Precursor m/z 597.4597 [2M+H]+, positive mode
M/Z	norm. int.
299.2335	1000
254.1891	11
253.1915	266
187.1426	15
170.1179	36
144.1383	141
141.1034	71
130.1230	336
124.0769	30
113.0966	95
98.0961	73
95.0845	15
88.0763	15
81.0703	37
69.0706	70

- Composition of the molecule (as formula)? C16H30N2O3
- Exercise: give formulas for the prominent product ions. 299.2335 C16H31N2O3+; 253.1915 C14H25N2O2+; 144.1383 C8H18NO+; 141.1034 C7H13N2O+; 130.1230 C7H16NO+; 113.0966 C7H13O+; 98.0961 C6H12N+; 69.0706 C5H9+
- Write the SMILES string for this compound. CCOC1CC(CCNC(=O)NC2CC(C)OC(C)C2)C1
- Which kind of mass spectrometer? Bruker timsTOF Pro 2
- Which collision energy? 20/40/60 eV combined
- Collision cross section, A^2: 262.1
